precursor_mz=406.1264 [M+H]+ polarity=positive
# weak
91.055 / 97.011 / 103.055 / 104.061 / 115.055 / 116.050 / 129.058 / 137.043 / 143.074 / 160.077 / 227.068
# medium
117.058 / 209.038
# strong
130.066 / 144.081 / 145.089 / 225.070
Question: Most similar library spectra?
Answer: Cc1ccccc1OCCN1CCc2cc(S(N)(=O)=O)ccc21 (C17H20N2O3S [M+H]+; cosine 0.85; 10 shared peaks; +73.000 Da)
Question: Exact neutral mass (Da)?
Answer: 405.1181
Question: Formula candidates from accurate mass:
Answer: C19H23N3O3S2 (+2.6 ppm), C17H25FNO5PS (+4.0 ppm), C15H29ClFNO4S2 (-4.8 ppm), C16H19N7O4S (-6.9 ppm), C16H17ClFN9O (-9.2 ppm); 156 CHNOPSFCl formulas within 10 ppm
Question: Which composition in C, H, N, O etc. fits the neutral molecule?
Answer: C19H23N3O3S2
Question: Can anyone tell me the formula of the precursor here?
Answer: C19H24N3O3S2+
Question: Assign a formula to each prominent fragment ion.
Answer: 145.089 C10H11N+; 144.081 C10H10N+; 130.066 C9H8N+
Question: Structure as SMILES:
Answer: O=C(CN1c2ccc(S(N)(=O)=O)cc2CC1C)N1CCCC1c1cccs1
Question: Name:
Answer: 2-methyl-1-{2-oxo-2-[2-(thiophen-2-yl)pyrrolidin-1-yl]ethyl}-2,3-dihydro-1H-indole-5-sulfonamide
Question: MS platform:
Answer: Bruker timsTOF Pro 2
Question: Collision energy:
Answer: 60 eV
Question: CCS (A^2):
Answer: 195.0
